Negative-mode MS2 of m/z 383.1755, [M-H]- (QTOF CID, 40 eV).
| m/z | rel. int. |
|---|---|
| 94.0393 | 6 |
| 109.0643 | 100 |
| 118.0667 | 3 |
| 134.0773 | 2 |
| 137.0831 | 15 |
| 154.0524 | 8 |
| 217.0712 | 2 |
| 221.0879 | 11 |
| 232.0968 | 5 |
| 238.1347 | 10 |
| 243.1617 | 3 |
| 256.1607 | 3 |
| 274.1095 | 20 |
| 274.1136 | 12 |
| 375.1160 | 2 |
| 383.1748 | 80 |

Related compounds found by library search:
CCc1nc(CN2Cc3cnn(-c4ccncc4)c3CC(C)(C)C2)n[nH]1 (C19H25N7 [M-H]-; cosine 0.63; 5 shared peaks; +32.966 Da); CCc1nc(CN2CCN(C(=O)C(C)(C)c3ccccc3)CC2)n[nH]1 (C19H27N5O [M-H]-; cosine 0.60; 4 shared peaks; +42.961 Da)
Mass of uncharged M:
384.1829
Formula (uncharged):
C20H25ClN6
Does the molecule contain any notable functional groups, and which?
tertiary amine; benzene ring; pyrazole; aryl chloride
Identify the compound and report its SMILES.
CCc1nc(CN2Cc3cnn(-c4ccccc4Cl)c3CC(C)(C)C2)n[nH]1
